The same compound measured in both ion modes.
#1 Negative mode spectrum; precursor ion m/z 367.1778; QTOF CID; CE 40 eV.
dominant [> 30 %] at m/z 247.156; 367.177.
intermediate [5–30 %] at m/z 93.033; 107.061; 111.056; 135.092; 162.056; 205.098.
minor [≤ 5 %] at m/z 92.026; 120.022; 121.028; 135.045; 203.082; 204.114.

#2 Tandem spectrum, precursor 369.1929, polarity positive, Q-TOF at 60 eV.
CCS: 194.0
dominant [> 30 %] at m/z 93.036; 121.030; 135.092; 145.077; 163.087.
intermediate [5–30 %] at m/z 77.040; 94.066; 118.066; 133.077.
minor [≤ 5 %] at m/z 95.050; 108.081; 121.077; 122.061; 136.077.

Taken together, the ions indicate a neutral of 368.1851 from 367.1778 as [M-H]-; 368.1856 from 369.1929 as [M+H]+.
Q: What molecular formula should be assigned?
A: C20H24N4O3
Q: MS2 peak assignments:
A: from the [M-H]- precursor, 247.156 C13H19N4O-, 205.098 C11H13N2O2-, 162.056 C9H8NO2-, 135.092 C8H11N2-, 93.033 C6H5O-
Q: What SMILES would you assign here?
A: Cc1ncc(C(=O)N2CCN(C(=O)c3ccc(O)cc3)CC2)c(C(C)C)n1
